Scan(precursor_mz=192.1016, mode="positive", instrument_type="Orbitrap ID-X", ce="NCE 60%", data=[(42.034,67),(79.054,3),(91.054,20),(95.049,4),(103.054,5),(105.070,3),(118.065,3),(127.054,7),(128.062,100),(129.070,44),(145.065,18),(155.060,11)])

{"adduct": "[M+H]+", "neutral_mass": "191.0946", "precursor_ion": "C11H14NO2+", "fragments": "129.070 C10H9+, 128.062 C10H8+, 42.034 C2H4N+", "diagnostic_ions": "91.054 = benzyl/tropylium", "formula": "C11H13NO2", "rdbe": "6", "groups": "carboxylic acid, primary amine, benzene ring", "smiles": "NC1(C(=O)O)CC(c2ccccc2)C1"}
